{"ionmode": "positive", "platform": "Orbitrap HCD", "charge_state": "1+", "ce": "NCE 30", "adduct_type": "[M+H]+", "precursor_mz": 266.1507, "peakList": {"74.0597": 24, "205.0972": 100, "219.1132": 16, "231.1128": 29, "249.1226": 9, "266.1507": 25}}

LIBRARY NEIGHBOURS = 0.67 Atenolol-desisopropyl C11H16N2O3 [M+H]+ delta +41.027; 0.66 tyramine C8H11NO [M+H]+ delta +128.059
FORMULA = C13H19N3O3
FRAGMENTS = 231.1128 C13H15N2O2+, 205.0972 C11H13N2O2+, 74.0597 C3H8NO+
GROUPS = lactam, alcohol, primary amine, aniline nitrogen, benzene ring, morpholine
SMILES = NCC(O)CNc1ccc(N2CCOCC2=O)cc1
NAME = 4-[4-[[(2S)-3-amino-2-hydroxypropyl]amino]phenyl]morpholin-3-one
